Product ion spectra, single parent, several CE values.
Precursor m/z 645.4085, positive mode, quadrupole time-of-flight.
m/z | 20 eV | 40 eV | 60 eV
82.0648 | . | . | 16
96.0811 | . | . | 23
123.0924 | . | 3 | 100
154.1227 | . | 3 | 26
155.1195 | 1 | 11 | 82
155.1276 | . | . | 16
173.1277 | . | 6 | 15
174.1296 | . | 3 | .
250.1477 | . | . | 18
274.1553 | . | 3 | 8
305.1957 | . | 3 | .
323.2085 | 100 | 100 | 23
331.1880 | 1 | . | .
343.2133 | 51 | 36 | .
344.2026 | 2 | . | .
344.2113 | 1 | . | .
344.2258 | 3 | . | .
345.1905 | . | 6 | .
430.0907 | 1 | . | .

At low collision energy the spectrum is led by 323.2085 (C16H27N4O3+); at high energy, 123.0924 (C7H11N2+) takes over.
Identify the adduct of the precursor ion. [2M+H]+. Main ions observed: 323.2085 C16H27N4O3+; 173.1277 C8H17N2O2+; 155.1195 C8H15N2O+; 123.0924 C7H11N2+; 96.0811 C6H10N+; 82.0648 C5H8N+. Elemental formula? C16H26N4O3. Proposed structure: CNC(=O)CC1(O)CCCN(C(=O)Cc2c(C)nn(C)c2C)C1. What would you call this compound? 2-{3-hydroxy-1-[2-(1,3,5-trimethyl-1H-pyrazol-4-yl)acetyl]piperidin-3-yl}-N-methylacetamide.
